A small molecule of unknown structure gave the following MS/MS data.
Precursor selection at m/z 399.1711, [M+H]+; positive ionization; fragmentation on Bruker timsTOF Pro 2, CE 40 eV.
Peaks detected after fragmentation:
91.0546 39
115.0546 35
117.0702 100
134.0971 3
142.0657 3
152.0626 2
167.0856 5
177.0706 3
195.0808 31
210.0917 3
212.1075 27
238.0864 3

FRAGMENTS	238.0864 C15H12NO2+; 212.1075 C14H14NO+; 195.0808 C14H11O+; 167.0856 C13H11+; 134.0971 C9H12N+; 117.0702 C9H9+; 115.0546 C9H7+; 91.0546 C7H7+
FORMULA	C25H22N2O3
GROUPS	amide; benzene ring
SMILES	O=C(NCC1Cc2ccccc21)C(=O)Nc1cccc(-c2ccc3c(c2)CCO3)c1
NAME	N-({bicyclo[4.2.0]octa-1,3,5-trien-7-yl}methyl)-N'-[3-(2,3-dihydro-1-benzofuran-5-yl)phenyl]ethanediamide
